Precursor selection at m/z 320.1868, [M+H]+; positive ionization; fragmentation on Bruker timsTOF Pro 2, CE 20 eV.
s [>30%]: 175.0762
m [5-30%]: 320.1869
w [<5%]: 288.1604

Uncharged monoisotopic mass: 319.1784
Best-fit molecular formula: C18H25NO4
Identify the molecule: (2S,4S)-1-(3-cyclopropyl-4-methoxybenzoyl)-4-methoxy-2-(methoxymethyl)pyrrolidine
Putative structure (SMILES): COCC1CC(OC)CN1C(=O)c1ccc(OC)c(C2CC2)c1
